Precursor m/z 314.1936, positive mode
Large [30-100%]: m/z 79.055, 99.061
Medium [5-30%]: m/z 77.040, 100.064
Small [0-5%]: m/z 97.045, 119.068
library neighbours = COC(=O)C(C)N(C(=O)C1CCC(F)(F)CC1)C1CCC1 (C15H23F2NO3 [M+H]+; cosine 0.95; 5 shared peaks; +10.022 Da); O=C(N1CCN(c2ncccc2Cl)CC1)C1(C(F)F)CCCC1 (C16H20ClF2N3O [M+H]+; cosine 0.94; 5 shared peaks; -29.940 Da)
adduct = [M+H-NH3]+
candidate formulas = C12H26N8O3 (+0.3 ppm), C17H28F2N2O2 (+3.0 ppm), C12H29ClF2N6 (+5.6 ppm); 18 CHNOPSFCl formulas within 10 ppm
formula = C17H28F2N2O2
precursor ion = C17H26F2NO2+
fragments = 99.061 C6H8F+
groups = amide
smiles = NC(=O)CN(CCC1CCCCC1)C(=O)C1CCCC(F)(F)C1
instrument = Bruker timsTOF Pro 2
collision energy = 60 eV
ccs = 182.1
